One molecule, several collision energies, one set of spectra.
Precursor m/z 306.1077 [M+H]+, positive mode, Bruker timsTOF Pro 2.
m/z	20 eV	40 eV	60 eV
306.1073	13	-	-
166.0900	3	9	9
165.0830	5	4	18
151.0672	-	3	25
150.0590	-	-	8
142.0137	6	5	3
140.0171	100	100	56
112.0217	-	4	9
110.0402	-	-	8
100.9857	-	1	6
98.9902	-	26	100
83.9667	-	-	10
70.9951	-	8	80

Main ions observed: 165.0830 C9H10FN2+, 151.0672 C8H8FN2+, 140.0171 C6H6NOS+. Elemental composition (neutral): C15H16FN3OS. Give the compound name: 4-(2,5-dimethyl-1,3-thiazole-4-carbonyl)-6-fluoro-1-methyl-1,2,3,4-tetrahydroquinoxaline. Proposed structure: Cc1nc(C(=O)N2CCN(C)c3ccc(F)cc32)c(C)s1.
